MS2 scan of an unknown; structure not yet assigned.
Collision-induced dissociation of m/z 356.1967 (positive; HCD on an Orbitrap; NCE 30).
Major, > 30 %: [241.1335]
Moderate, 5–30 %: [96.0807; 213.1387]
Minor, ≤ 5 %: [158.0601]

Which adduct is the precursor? [M+H]+. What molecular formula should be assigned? C20H25N3O3. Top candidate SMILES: O=C(C1CCCCN1Cc1cc(-c2ccccc2)no1)N1CCOCC1.
